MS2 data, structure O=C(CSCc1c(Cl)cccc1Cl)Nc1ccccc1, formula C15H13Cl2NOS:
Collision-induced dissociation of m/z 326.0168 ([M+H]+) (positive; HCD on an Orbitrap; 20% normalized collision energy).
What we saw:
Large, 30-100%:
158.976 [C7H5Cl2+], 94.065 [C6H8N+]
Medium, 5-30%:
326.016 [C15H14Cl2NOS+], 204.964 [C8H7Cl2S+]
Small, 0-5%:
252.034
